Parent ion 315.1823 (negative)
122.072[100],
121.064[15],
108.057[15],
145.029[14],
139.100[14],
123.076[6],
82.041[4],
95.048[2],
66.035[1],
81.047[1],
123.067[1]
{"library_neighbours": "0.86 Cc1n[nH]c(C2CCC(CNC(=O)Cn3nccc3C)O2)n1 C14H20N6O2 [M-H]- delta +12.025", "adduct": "[M-H]-", "formula": "C17H24N4O2", "smiles": "CCC(NC(=O)CC(C)c1cccc(OC)c1)c1nc(C)n[nH]1", "instrument": "Bruker timsTOF Pro 2", "collision_energy": "60 eV", "ccs": "178.2"}
